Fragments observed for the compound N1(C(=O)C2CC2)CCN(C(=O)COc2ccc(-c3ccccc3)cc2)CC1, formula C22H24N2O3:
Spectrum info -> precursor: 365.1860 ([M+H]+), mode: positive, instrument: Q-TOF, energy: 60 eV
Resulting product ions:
170.074 (999, C12H10O+), 153.070 (965, C12H9+), 152.063 (854, C12H8+), 68.050 (432, C4H6N+), 155.086 (404, C12H11+), 69.034 (326, C4H5O+), 87.092 (300, C4H11N2+), 183.081 (258, C13H11O+), 141.070 (216, C11H9+), 99.092 (208, C5H11N2+), 151.055 (164, C12H7+), 85.076 (163, C4H9N2+)
Ion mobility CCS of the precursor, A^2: 196.5
